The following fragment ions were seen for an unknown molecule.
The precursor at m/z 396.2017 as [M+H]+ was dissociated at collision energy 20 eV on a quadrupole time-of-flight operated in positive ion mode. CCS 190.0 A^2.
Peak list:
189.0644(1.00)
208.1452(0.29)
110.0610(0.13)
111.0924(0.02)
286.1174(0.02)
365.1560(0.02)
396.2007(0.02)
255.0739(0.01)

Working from [M+H]+: M = 396.2017 - 1.0073 = 395.1944 Da.
Mass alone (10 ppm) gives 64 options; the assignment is C19H24F3N5O, error +2.9 ppm, RDBE 9.
Diagnostic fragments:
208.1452 C11H18N3O+, loss of C8H7F3N2
189.0644 C8H8F3N2+, loss of C11H17N3O
110.0610 C6H8NO+, loss of C13H17F3N4
Compound: Cc1nn(C)c(C)c1C1C(CNCc2ncccc2C(F)(F)F)CC(=O)N1C; Formula: C19H24F3N5O
